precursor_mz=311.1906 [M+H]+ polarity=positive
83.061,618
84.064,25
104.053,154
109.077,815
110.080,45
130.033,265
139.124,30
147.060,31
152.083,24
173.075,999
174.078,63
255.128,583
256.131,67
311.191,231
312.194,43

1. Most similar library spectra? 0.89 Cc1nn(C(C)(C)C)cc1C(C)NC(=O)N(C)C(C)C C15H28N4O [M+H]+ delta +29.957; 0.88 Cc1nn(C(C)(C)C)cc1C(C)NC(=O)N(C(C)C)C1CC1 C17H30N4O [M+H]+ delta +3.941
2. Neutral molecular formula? C15H26N4OS
3. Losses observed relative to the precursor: C4H8 (butene) to 255.128
4. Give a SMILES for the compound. Cc1nn(C(C)(C)C)cc1C(C)NC(=O)N1CCSCC1
5. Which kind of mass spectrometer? Bruker timsTOF Pro 2
6. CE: 20 eV
7. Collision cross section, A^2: 180.6
